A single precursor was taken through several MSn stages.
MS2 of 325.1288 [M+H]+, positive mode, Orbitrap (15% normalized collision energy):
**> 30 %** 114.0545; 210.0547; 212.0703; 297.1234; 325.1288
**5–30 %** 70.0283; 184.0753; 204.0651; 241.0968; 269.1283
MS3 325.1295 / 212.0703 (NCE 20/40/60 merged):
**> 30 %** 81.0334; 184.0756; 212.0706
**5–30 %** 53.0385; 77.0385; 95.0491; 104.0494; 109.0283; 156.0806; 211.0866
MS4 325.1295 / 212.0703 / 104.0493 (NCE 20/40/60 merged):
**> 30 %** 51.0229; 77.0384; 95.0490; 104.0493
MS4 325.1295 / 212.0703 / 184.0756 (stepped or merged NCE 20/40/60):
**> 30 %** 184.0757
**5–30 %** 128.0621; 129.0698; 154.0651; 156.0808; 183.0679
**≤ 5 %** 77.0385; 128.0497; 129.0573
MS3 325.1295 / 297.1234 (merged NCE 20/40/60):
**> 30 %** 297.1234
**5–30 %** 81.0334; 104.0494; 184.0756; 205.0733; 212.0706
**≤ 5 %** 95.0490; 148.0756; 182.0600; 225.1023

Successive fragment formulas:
C17H17N4O3+, minus N2 gives C17H17N2O3+
1. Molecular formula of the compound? C17H16N4O3
2. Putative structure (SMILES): c1cccc(-n2nnc(C(=O)N3CCOCC3)c2-c2ccco2)c1
